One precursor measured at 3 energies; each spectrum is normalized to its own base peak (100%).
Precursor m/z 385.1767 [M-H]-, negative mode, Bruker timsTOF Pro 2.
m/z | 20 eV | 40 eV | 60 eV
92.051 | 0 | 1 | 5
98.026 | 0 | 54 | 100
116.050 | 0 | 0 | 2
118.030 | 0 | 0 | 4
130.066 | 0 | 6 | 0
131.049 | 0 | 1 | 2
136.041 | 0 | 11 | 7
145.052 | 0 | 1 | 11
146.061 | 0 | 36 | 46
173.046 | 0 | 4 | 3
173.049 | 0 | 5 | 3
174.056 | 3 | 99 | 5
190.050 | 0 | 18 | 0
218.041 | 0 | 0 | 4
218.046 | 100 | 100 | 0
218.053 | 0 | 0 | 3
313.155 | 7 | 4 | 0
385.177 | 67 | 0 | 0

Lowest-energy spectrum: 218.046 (C11H8NO4-) on top. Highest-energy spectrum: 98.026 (C4H4NO2-) on top.
{"fragments": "218.046 C11H8NO4-; 190.050 C10H8NO3-; 174.056 C10H8NO2-; 136.041 C7H6NO2-; 98.026 C4H4NO2-", "formula": "C21H26N2O5", "smiles": "CC(OC(=O)c1cccc(N2C(=O)CCC2=O)c1)C(=O)NCC1CCCCC1"}
